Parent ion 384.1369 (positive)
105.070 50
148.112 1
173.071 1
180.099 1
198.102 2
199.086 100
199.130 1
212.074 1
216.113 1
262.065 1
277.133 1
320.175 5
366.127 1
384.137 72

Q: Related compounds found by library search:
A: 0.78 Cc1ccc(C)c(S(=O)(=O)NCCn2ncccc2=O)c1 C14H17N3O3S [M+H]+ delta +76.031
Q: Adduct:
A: [M+H]+
Q: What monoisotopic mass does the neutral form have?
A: 383.1304
Q: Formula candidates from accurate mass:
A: C20H21N3O3S (-1.9 ppm), C13H23F5NO4P (+3.0 ppm), C12H19F6N3O4 (+4.3 ppm); 59 CHNOPSFCl formulas within 5 ppm
Q: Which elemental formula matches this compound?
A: C20H21N3O3S
Q: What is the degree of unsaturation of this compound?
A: 12
Q: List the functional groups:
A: sulfonamide; benzene ring
Q: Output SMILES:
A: O=c1ccc(-c2ccccc2)nn1CCNS(=O)(=O)CCc1ccccc1
Q: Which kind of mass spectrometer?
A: Orbitrap ID-X
Q: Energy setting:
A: 20% (normalized)
